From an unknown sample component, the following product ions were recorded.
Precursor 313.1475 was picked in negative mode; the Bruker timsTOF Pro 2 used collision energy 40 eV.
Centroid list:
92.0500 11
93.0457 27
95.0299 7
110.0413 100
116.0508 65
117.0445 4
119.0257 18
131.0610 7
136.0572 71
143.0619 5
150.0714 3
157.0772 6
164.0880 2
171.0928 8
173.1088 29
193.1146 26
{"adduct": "[M-H]-", "formula": "C17H19FN4O", "smiles": "N(C(=O)N1CCN(c2ccccc2F)C(C)C1)c1cccnc1", "name": "4-(2-fluorophenyl)-3-methyl-N-(pyridin-3-yl)piperazine-1-carboxamide"}
